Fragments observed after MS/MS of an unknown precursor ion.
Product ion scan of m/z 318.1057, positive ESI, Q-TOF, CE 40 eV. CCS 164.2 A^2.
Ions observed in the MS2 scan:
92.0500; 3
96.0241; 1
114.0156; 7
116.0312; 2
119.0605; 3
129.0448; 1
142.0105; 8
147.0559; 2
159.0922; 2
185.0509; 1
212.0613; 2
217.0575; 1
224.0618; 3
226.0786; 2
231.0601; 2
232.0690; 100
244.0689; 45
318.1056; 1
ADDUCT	[M+H]+
FORMULA	C16H13F2N3O2
GROUPS	amide, lactam, benzene ring, pyridine, aryl fluoride
SMILES	CC1CN(C(=O)c2ncc(F)cc2F)c2ccccc2NC1=O
